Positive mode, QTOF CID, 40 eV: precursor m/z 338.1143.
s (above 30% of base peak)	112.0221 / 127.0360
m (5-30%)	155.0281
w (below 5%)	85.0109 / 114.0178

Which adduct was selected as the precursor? [M+H]+
What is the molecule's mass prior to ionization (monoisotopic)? 337.1060
Which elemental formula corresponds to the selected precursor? C16H18F2N3OS+
Exercise: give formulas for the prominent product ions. 155.0281 C6H7N2OS+; 127.0360 C7H5F2+; 112.0221 C5H6NS+
What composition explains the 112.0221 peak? C5H6NS+
Neutral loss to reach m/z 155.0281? C10H11F2N
Anyone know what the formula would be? C16H17F2N3OS
Anyone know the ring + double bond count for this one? 9
What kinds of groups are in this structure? urea; benzene ring; thiazole; aryl fluoride
Identify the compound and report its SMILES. Cc1cnc(CNC(=O)N(Cc2ccc(F)cc2F)C2CC2)s1
Name: 1-cyclopropyl-1-[(2,4-difluorophenyl)methyl]-3-[(5-methyl-1,3-thiazol-2-yl)methyl]urea
